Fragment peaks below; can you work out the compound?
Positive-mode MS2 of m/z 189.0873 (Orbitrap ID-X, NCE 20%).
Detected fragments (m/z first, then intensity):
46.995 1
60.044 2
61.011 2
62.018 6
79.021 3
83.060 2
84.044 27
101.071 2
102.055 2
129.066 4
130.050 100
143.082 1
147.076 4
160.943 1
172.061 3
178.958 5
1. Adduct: [M+H]+
2. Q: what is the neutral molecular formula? C7H12N2O4
3. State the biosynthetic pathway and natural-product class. Amino acids and Peptides; Small peptides; Dipeptides
4. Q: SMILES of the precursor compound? CC(=O)NC(CCC(N)=O)C(=O)O
5. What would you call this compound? N-Acetyl-L-glutamine
6. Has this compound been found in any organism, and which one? Caenorhabditis elegans
